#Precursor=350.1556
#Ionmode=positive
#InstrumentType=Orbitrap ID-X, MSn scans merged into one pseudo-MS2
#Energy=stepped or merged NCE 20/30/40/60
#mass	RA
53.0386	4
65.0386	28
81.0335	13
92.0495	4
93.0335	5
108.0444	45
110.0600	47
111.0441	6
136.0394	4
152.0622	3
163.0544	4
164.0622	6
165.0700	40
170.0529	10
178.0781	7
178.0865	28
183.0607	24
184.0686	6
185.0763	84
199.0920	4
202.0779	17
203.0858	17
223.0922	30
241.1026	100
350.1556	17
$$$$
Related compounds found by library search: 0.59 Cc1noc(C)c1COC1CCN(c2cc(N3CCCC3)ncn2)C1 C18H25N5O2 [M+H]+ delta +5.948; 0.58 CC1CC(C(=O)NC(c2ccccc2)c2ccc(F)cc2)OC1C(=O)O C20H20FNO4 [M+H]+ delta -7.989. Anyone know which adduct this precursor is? [M+H]+. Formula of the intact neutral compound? C22H20FNO2. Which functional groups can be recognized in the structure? amide; phenol; benzene ring; aryl fluoride. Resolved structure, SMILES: O=C(CCCc1ccc(-c2ccccc2F)cc1)Nc1ccc(O)cc1. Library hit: CMPD1.
